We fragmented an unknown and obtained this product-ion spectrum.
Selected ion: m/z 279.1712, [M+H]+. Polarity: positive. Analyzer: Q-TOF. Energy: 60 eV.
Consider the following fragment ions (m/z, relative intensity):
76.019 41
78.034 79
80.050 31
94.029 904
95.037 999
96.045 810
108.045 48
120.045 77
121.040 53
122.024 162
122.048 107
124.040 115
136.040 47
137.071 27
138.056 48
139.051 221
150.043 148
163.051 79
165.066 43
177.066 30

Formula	C15H22N2O3
Smiles	CCC1(CC)C(NC(=O)c2cncc(O)c2)CC1OC
